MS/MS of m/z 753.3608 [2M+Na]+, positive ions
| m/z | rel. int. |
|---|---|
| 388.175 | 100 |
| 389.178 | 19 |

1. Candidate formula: C20H23N5O2
2. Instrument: Bruker timsTOF Pro 2
3. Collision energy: 20 eV
4. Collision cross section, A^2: 275.1
